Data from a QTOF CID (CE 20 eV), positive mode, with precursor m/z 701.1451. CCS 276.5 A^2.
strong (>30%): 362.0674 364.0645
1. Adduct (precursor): [2M+Na]+
2. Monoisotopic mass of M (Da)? 339.0775
3. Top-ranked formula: C18H14ClN3O2
4. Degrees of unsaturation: 13
